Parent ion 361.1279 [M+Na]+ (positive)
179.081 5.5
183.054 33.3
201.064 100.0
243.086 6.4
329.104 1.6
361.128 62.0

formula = C18H18N4O3
fragments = 243.086 C10H12N4NaO2+; 201.064 C9H10N2NaO2+; 183.054 C9H8N2NaO+; 179.081 C9H11N2O2+
groups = methoxy, aniline nitrogen, carbamate, benzene ring
smiles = COC(=O)Nc1cccc(NCc2noc(Cc3ccccc3)n2)c1
name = methyl N-(3-{[(5-benzyl-1,2,4-oxadiazol-3-yl)methyl]amino}phenyl)carbamate
instrument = Bruker timsTOF Pro 2
collision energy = 20 eV
ccs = 173.8
